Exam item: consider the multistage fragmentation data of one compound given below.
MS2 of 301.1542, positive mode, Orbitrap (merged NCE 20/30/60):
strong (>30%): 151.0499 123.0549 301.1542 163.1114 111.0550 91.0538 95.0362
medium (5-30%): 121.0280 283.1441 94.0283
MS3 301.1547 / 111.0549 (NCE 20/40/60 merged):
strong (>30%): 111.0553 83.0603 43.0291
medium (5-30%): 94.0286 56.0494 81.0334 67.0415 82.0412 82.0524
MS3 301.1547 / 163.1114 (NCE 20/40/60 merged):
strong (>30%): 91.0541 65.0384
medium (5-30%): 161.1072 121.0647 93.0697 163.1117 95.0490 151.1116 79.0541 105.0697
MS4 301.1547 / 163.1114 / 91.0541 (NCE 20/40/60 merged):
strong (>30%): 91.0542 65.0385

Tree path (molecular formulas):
C17H21N2O3+, minus C12H14O2 gives C5H7N2O+
C17H21N2O3+, minus C6H6N2O2 gives C11H15O+, minus C4H8O gives C7H7+
ADDUCT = [M+H]+
FORMULA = C17H20N2O3
SMILES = CCCCc1ccc(OCC(=O)NN=Cc2ccco2)cc1
